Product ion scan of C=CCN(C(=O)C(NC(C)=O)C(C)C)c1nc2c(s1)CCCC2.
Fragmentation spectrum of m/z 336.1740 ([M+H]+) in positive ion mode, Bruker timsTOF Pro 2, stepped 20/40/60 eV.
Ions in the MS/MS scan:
195.096, 1000 C10H15N2S+
154.056, 297 C7H10N2S+
126.026, 166
114.092, 43 C6H12NO+
153.049, 39 C7H9N2S+
72.082, 31 C4H10N+
CCS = 177.4
